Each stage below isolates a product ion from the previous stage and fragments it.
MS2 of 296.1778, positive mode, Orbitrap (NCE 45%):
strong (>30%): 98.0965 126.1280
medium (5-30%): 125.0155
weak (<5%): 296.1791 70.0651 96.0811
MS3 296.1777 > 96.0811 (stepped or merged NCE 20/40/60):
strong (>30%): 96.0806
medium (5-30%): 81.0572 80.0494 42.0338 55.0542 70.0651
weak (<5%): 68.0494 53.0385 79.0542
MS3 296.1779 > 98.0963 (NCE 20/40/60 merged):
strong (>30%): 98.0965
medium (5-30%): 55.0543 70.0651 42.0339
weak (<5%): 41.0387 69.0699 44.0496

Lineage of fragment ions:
C17H27ClNO+ -(C11H17ClO)-> C6H10N+
C17H27ClNO+ -(C11H15ClO)-> C6H12N+
1. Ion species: [M+H]+
2. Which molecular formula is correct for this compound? C17H26ClNO
3. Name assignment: Pitolisant
4. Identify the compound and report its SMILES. Clc1ccc(CCCOCCCN2CCCCC2)cc1
